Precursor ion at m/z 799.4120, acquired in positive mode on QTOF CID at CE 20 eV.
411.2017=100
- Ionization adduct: [2M+Na]+
- Uncharged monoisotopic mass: 388.2111
- Proposed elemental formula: C20H28N4O4
